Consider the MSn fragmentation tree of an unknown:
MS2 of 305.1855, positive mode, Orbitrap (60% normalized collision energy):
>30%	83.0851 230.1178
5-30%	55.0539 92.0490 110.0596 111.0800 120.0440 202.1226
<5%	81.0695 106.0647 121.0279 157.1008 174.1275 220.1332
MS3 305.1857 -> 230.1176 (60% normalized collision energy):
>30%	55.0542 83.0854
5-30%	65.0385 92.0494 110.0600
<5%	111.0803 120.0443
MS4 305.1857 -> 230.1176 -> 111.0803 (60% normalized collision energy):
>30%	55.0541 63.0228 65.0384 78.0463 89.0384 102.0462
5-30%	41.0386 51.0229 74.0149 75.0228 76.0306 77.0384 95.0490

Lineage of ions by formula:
C17H25N2O3+ -(C3H9NO)-> C14H16NO2+ -(C7H5NO)-> C7H11O+
ADDUCT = [M+H]+
FORMULA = C17H24N2O3
NAME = 3-[(cyclohexylcarbonyl)amino]-N-(2-methoxyethyl)benzamide
SMILES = COCCNC(=O)c1cccc(NC(=O)C2CCCCC2)c1
